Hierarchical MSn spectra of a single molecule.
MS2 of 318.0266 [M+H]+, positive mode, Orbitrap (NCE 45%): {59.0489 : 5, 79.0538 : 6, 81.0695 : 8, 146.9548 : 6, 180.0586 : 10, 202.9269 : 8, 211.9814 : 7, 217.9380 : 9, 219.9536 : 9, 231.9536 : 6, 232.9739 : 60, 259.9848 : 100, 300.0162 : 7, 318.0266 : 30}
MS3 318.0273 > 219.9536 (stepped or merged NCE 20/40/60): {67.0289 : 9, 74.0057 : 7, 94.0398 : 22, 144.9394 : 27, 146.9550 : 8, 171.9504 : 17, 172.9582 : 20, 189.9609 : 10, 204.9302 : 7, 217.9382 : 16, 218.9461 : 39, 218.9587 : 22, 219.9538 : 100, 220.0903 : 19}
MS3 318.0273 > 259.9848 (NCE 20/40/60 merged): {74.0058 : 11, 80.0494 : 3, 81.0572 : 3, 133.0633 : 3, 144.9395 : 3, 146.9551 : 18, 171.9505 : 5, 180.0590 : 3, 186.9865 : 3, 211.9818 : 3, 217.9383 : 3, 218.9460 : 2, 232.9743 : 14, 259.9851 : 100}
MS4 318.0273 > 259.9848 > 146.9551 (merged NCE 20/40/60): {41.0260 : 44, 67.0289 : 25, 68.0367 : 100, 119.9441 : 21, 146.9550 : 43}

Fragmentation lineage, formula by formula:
C11H17BrN3OS+ -(C6H10O)-> C5H7BrN3S+
C11H17BrN3OS+ -(C3H6O)-> C8H11BrN3S+
Formula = C11H16BrN3OS
Smiles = CSc1ncc(Br)c(N2CC(C)OC(C)C2)n1
Name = 4-[5-bromo-2-(methylsulfanyl)pyrimidin-4-yl]-2,6-dimethylmorpholine
